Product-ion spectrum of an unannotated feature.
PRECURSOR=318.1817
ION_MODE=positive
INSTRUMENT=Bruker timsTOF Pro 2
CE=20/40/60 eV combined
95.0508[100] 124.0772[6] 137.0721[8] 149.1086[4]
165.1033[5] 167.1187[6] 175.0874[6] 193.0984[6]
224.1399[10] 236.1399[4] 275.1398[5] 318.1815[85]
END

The [M+H]+ assignment implies a neutral mass of 318.1817 - 1.0073 = 317.1744 Da.
Entry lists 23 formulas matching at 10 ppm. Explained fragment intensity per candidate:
C10H23N9OS -0.6 ppm, 96%
C17H23N3O3 +1.5 ppm, 100%
C12H24ClN7O +4.2 ppm, 96%
C13H19N9O +10.0 ppm, 100%
Same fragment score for C17H23N3O3 and C13H19N9O; reported formula C17H23N3O3 (error +1.5 ppm, RDBE 8).
Here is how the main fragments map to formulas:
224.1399 C11H18N3O2+, loss of C6H6O
193.0984 C10H13N2O2+, loss of C7H11NO
175.0874 C10H11N2O+, loss of C7H13NO2
167.1187 C9H15N2O+, loss of C8H9NO2
137.0721 C7H9N2O+, loss of C10H15NO2
124.0772 C7H10NO+, loss of C10H14N2O2
95.0508 C6H7O+, loss of C11H17N3O2
Pieces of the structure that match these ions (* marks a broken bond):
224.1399 *N(C)C(=O)C1CCCOC1c1ccnn1C
193.0984 *C(=O)C1CCCOC1c1ccnn1C
167.1187 *C1CCCOC1c1ccnn1C
137.0721 *CCOC(*)c1ccnn1C
Everything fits Cc1ccc(CN(C)C(=O)C2CCCOC2c2ccnn2C)o1, a C17H23N3O3 molecule.
